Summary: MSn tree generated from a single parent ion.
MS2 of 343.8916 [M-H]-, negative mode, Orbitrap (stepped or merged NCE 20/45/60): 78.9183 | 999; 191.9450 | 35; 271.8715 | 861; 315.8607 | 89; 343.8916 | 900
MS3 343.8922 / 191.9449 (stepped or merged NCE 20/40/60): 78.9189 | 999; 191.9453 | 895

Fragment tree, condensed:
C11H8Br2NO2-, minus C3H5BrO2 gives C8H3BrN-
1. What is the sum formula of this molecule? C11H9Br2NO2
2. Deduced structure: CCOC(=O)c1cc2c(Br)cc(Br)cc2[nH]1
